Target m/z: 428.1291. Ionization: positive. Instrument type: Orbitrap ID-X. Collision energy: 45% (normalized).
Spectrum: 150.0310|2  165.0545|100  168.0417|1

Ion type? [M+H]+. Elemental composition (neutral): C21H21N3O5S. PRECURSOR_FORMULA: C21H22N3O5S+. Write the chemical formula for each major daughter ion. 165.0545 C9H9O3+. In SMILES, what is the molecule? COc1cccc(OC)c1C(=O)Nc1ccc(-c2ccc(S(=O)(=O)CC)nn2)cc1.
